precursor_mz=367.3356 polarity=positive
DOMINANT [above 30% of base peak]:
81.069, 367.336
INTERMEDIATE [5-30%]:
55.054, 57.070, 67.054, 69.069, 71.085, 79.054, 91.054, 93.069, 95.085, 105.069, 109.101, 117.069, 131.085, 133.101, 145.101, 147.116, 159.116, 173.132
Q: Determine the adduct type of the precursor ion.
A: [M+H-2H2O]+
Q: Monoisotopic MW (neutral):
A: 402.3498
Q: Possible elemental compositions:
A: C27H46O2 (-0.8 ppm), C20H43FN6O (+3.0 ppm), C24H47FO3 (-3.7 ppm); 5 CHNOPSFCl formulas within 5 ppm
Q: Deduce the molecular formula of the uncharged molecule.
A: C27H46O2
Q: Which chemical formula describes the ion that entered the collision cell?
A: C27H43+
Q: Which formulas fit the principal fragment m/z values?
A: 159.116 C12H15+, 145.101 C11H13+, 133.101 C10H13+, 105.069 C8H9+, 95.085 C7H11+, 81.069 C6H9+, 69.069 C5H9+, 67.054 C5H7+
Q: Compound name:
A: 7alpha-Hydroxycholesterol
Q: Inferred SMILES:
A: CC12CCC(O)CC1=CC(O)C1C2CCC2(C)C(C(C)CCCC(C)C)CCC12
Q: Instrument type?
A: Orbitrap ID-X
Q: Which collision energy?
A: stepped or merged NCE 20/30/60
